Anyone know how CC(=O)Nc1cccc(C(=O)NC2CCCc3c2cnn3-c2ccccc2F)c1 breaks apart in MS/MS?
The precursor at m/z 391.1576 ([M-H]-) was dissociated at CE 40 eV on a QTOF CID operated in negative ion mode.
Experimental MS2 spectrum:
92.0494:17 C6H6N-;
134.0401:7;
134.0594:9 C8H8NO-;
134.0621:23;
135.0560:100 C7H7N2O-;
135.0621:21;
161.0696:3;
177.0689:34 C9H9N2O2-
Ion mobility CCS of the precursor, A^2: 198.9
